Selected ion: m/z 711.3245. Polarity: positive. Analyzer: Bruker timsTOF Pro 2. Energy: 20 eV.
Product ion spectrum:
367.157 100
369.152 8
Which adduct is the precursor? [2M+Na]+
Monoisotopic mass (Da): 344.1671
Composition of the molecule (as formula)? C18H24N4OS
From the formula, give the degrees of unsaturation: 9
